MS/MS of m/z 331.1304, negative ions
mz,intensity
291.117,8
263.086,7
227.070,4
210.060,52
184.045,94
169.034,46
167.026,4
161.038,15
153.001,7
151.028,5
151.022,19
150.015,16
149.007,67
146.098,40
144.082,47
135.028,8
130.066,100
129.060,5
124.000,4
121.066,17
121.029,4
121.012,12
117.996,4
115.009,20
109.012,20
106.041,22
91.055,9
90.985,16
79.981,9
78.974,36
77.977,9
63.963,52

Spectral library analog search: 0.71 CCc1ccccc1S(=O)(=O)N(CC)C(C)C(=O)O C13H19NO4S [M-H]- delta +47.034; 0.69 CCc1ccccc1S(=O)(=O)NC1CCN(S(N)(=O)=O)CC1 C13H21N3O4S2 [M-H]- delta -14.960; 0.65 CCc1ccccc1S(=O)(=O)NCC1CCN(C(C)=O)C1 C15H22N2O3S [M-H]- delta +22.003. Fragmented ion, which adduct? [M-H]-. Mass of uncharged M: 332.1370. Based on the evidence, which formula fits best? C15H22F2N2O2S. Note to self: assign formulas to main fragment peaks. 210.060 C10H12NO2S-, 184.045 C8H10NO2S-, 169.034 C8H9O2S-, 151.022 C8H7OS-, 109.012 C6H5S-, 90.985 C2H3O2S-, 78.974 HNO2S-, 63.963 O2S-. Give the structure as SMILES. CCc1ccccc1S(=O)(=O)NC1CCN(CC(F)F)CC1. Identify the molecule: N-[1-(2,2-difluoroethyl)piperidin-4-yl]-2-ethylbenzene-1-sulfonamide. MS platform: Bruker timsTOF Pro 2. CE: 60 eV. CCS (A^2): 176.1.
